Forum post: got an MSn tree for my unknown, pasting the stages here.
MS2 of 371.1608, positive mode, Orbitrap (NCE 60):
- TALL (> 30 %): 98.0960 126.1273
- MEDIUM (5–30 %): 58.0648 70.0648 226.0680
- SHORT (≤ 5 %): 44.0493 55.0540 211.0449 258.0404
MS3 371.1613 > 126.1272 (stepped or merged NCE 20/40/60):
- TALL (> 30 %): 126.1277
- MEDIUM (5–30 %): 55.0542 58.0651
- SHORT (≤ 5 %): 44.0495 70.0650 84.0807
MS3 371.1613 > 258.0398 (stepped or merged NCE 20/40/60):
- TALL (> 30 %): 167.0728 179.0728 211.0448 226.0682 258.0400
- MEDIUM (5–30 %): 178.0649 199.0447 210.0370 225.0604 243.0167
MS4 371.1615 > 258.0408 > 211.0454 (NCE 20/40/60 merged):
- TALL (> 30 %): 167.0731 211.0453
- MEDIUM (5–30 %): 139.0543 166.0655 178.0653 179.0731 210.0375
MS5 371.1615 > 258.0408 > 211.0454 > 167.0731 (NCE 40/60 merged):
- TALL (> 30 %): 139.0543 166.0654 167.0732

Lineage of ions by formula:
C21H27N2S2+ -(C13H11NS2)-> C8H16N+
C21H27N2S2+ -(C7H15N)-> C14H12NS2+ -(CH3S)-> C13H9NS+ -(CS)-> C12H9N+
1. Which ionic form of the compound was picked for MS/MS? [M+H]+
2. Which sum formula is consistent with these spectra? C21H26N2S2
3. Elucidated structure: CSc1ccc2c(c1)N(CCC1CCCCN1C)c1ccccc1S2
4. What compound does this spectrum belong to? thioridazine
